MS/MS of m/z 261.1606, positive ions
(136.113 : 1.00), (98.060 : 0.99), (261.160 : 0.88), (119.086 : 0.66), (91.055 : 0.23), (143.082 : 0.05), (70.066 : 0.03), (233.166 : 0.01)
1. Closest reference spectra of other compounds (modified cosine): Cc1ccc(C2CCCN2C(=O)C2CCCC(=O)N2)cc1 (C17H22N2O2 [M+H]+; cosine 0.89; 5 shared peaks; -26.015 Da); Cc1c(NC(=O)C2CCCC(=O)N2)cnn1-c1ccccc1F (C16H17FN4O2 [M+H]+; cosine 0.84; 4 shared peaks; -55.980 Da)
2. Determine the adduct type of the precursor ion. [M+H]+
3. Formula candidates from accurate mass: C12H21FN2O3 (-1.1 ppm), C13H25O3P (-3.1 ppm), C15H20N2O2 (+3.3 ppm), C8H17FN8O (+9.2 ppm), C12H24N2O2S (-9.7 ppm); 9 CHNOPSFCl formulas within 10 ppm
4. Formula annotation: C15H20N2O2
5. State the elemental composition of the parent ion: C15H21N2O2+
6. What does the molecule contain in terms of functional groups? amide, lactam, benzene ring
7. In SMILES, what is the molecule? CC(CNC(=O)C1CCCC(=O)N1)c1ccccc1
8. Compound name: 6-oxo-N-(2-phenylpropyl)piperidine-2-carboxamide
9. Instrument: Bruker timsTOF Pro 2
10. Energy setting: 20 eV
11. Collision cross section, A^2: 162.8
